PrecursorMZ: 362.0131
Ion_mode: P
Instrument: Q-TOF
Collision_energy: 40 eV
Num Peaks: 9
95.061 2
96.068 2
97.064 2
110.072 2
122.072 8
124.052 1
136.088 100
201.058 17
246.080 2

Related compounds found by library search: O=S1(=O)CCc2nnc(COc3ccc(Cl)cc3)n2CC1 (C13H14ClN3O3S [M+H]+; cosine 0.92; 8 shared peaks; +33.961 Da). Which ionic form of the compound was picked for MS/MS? [M+H]+. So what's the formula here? C13H13Cl2N3O3S. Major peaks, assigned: 136.088 C7H10N3+; 122.072 C6H8N3+. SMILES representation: O=S1(=O)CCc2nnc(COc3ccc(Cl)cc3Cl)n2CC1.
